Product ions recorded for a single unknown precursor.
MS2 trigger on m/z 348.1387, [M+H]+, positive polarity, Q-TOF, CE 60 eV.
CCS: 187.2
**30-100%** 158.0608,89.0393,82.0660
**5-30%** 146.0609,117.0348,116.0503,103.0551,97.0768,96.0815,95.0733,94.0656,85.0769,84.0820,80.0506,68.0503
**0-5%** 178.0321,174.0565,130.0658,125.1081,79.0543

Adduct [M+H]+ -> M = 348.1387 - 1.0073 = 347.1314 Da
Taking C17H21N3O3S from the 72 candidates at 10 ppm (+3.1 ppm error, RDBE 9).
Can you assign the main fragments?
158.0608 C10H8NO+, loss of C7H14N2O2S
146.0609 C9H8NO+, loss of C8H14N2O2S
116.0503 C8H6N+, loss of C9H16N2O3S
82.0660 C5H8N+, loss of C12H14N2O3S
80.0506 C5H6N+, loss of C12H16N2O3S
Rough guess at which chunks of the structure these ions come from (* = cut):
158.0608 *c1ccc(-c2coc(C)n2)cc1
146.0609 *c1ccc(-c2coc(*)n2)cc1
Spectrum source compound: Cc1nc(-c2ccc(S(=O)(=O)N3C4CCC3CN(C)C4)cc2)co1, C17H21N3O3S.
